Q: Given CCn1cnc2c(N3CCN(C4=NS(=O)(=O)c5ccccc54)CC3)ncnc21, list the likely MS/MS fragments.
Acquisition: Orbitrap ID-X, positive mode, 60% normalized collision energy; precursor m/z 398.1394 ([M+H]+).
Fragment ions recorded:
large (>30%): m/z 162.0772 [C7H8N5+]	190.1086 [C9H12N5+]	209.0379 [C9H9N2O2S+]	216.1244 [C11H14N5+]
medium (5-30%): m/z 62.9898	90.0006	120.0441	130.0397 [C7H4N3+]	135.0663 [C6H7N4+]	145.0758 [C9H9N2+]	184.0062	188.0930 [C9H10N5+]	217.1197 [C10H13N6+]	235.0536 [C11H11N2O2S+]	355.0966 [C16H15N6O2S+]
small (<5%): m/z 59.9901	70.0649 [C4H8N+]	118.0649	128.0492 [C9H6N+]	147.0663 [C7H7N4+]
